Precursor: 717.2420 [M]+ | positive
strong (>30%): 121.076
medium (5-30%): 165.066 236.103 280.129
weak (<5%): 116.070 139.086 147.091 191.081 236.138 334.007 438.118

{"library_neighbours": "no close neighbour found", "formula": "C35H35F2N8O5S+", "groups": "ester, alcohol, secondary amine, nitrile, carbamate, benzene ring, pyridine", "name": "Isavuconazonium", "smiles": "CNCC(=O)OCc1cccnc1N(C)C(=O)OC(C)[n+]1cnn(CC(O)(c2cc(F)ccc2F)C(C)c2nc(-c3ccc(C#N)cc3)cs2)c1", "instrument": "Orbitrap ID-X", "collision_energy": "15% (normalized)"}
